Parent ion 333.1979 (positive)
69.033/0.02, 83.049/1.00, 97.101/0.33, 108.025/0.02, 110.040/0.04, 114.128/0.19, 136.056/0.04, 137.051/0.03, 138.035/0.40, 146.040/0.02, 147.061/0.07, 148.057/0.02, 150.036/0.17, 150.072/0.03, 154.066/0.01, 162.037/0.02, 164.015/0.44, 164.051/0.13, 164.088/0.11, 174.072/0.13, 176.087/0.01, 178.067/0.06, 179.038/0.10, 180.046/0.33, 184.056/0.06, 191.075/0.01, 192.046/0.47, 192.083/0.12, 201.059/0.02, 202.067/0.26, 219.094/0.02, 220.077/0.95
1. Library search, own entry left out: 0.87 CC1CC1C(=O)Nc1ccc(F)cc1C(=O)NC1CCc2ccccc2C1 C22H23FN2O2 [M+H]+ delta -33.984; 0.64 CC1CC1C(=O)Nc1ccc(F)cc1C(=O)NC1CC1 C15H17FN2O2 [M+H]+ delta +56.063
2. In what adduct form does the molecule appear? [M+H]+
3. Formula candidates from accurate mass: C11H27ClF2N6O (+1.0 ppm), C10H27F2N6O2P (+1.5 ppm), C19H25FN2O2 (+1.9 ppm), C17H33O2PS (-9.8 ppm); 27 CHNOPSFCl formulas within 10 ppm
4. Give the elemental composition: C19H25FN2O2
5. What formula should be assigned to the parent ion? C19H26FN2O2+
6. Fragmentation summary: 220.077 C12H11FNO2+; 192.046 C10H7FNO2+; 164.015 C8H3FNO2+; 138.035 C7H5FNO+; 83.049 C5H7O+
7. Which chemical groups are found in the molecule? amide; benzene ring; aryl fluoride
8. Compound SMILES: CC1CC1C(=O)Nc1ccc(F)cc1C(=O)NC1CCCCCC1
9. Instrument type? Bruker timsTOF Pro 2
10. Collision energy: 40 eV
11. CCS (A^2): 185.9
